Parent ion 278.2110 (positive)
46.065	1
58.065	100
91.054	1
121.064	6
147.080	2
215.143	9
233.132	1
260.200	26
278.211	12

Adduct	[M+H]+
Candidate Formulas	C12H28ClN5 (+1.4 ppm), C17H27NO2 (-1.6 ppm), C10H24FN7O (+3.9 ppm), C10H27N7S (-4.1 ppm)
Formula	C17H27NO2
Fragments	260.200 C17H26NO+, 215.143 C15H19O+, 58.065 C3H8N+
Diagnostic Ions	58.065 = dimethyliminium
Smiles	COc1ccc(C(CN(C)C)C2(O)CCCCC2)cc1
Name	venlafaxine
Instrument	Orbitrap ID-X
Collision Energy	20% (normalized)
